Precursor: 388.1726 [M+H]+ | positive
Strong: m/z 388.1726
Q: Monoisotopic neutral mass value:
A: 387.1655
Q: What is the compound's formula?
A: C17H21N7O4
Q: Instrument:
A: Orbitrap ID-X
Q: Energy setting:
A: NCE 20%
